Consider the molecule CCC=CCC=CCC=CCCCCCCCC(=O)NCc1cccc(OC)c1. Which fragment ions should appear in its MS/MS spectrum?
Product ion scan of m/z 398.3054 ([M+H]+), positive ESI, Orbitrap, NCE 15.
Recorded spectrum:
121.0643 (1.00); 136.0753 (0.29); 138.0908 (0.57); 261.2216 (0.11); 398.3052 (0.32)
